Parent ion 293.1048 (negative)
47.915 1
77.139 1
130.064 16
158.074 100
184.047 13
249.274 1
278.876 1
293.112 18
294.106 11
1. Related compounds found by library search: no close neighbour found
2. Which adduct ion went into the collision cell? [M-H]-
3. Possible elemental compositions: C8H16ClFN8O (+0.4 ppm), C16H14N4O2 (+1.4 ppm), C11H17F3N4S (-1.8 ppm), C14H19N2O3P (-4.3 ppm), C11H15ClN8 (+4.3 ppm); 31 CHNOPSFCl formulas within 10 ppm
4. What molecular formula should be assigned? C16H14N4O2
5. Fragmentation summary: 158.074 C9H8N3-
6. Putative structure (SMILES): Cc1ccc(C(=O)Nc2ccc(-c3cc[nH]n3)cc2)c(=O)[nH]1
7. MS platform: Bruker timsTOF Pro 2
8. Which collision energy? 40 eV
9. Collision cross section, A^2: 263.9
